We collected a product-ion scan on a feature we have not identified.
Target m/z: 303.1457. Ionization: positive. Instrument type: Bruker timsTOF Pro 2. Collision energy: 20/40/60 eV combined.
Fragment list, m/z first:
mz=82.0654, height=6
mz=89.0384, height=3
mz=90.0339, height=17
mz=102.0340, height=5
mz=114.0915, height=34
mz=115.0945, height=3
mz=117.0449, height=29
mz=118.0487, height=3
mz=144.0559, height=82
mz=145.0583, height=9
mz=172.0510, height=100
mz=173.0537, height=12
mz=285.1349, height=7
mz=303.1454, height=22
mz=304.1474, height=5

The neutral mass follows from [M+H]+ as 303.1457 - 1.0073 = 302.1384 Da.
Considering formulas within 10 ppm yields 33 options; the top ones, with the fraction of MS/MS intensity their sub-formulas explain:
C15H18N4O3 +1.8 ppm, 91%
C13H23N2O4P -3.7 ppm, 84%
C11H22F3N2O2P +4.4 ppm, 80%
C13H15FN8 -6.4 ppm, 88%
C15H18F4N2 -7.2 ppm, 80%
Discriminating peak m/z 285.1349: C15H18N4O3 explains as C15H17N4O2+; C13H15FN8 has no candidate.
Formula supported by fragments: C15H18N4O3, +1.8 ppm, RDBE 9.
Observed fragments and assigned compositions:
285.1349 C15H17N4O2+, loss of water (H2O)
172.0510 C9H6N3O+, loss of C6H13NO2
144.0559 C8H6N3+, loss of C7H13NO3
114.0915 C6H12NO+, loss of C9H7N3O2
102.0340 C7H4N+, loss of C8H15N3O3
90.0339 C6H4N+, loss of C9H15N3O3
82.0654 C5H8N+, loss of C10H11N3O3
Fragments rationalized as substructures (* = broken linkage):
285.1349 *CC1CC(OC)CN1C(=O)c1cccc(-c2ncn[nH]2)c1
172.0510 *C(=O)c1cccc(-c2ncn[nH]2)c1
144.0559 *c1cccc(-c2ncn[nH]2)c1
114.0915 *CC1CC(OC)CN1*
Correct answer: COC1CC(CO)N(C(=O)c2cccc(-c3ncn[nH]3)c2)C1 with formula C15H18N4O3
